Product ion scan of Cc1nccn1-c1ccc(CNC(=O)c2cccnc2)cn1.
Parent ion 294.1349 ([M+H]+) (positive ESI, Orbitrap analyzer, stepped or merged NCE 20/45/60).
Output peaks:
**Major [over 30%]** 294.135 [C16H16N5O+]
**Moderate [5 to 30%]** 78.034 [C5H4N+]; 105.044 [C6H5N2+]; 106.028 [C6H4NO+]; 131.060; 132.068; 145.076; 173.095 [C10H11N3+]
**Minor [up to 5%]** 80.049 [C5H6N+]; 96.044; 104.049; 108.044 [C6H6NO+]; 118.065; 146.071 [C8H8N3+]; 172.087 [C10H10N3+]
